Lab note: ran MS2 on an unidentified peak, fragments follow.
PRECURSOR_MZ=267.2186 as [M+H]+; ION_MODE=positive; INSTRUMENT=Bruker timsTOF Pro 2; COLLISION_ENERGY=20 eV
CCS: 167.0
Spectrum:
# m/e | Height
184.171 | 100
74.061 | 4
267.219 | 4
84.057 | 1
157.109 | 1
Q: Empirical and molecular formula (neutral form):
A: C14H26N4O
Q: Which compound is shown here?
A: 2-[(4-ethylcyclohexyl)[(1-methyl-1H-1,2,4-triazol-5-yl)methyl]amino]ethan-1-ol
Q: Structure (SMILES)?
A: CCC1CCC(N(CCO)Cc2ncnn2C)CC1
